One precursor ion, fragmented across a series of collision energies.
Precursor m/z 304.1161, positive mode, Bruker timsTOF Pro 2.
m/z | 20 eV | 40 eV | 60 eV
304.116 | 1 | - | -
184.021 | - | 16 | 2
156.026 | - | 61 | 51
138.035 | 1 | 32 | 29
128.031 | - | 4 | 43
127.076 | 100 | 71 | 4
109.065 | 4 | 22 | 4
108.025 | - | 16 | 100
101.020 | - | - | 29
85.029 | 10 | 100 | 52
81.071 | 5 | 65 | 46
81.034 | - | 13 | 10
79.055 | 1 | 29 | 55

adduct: [M+H]+
formula: C14H16F3NO3
smiles: O=C(CCC1CCCO1)Nc1ccc(F)cc1OC(F)F
name: N-[2-(difluoromethoxy)-4-fluorophenyl]-3-(oxolan-2-yl)propanamide
